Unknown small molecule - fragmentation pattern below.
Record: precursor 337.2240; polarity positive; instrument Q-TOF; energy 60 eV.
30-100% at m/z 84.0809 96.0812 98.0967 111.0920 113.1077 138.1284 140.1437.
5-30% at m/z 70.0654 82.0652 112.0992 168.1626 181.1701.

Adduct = [M+H]+
Neutral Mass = 336.2161
Diagnostic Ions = 84.0809 = tetrahydropyridinium (piperidine type)
Formula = C17H28N4O3
Groups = amide; lactam; tertiary amine
Smiles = Cc1cc(NC(=O)CN(C)C2CCCN(CC(C)(C)C)C2=O)no1
